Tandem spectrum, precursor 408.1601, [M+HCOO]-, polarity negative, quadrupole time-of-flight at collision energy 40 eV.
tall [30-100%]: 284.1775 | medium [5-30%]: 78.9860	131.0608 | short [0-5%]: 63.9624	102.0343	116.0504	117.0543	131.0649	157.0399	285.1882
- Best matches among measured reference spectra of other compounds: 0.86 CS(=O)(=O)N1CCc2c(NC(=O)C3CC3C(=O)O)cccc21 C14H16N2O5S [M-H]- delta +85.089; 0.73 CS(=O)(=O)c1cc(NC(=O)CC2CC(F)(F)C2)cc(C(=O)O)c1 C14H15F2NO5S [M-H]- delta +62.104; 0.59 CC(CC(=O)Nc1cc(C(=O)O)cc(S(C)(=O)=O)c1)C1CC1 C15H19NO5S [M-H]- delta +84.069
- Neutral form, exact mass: 363.1617
- Give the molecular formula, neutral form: C18H25N3O3S
- What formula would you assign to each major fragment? 284.1775 C17H22N3O-; 131.0608 C8H7N2-; 78.9860 CH3O2S-
- 2D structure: C(C(=O)NC1CCCCCCC1)N(c1cccc(C#N)c1)S(C)(=O)=O
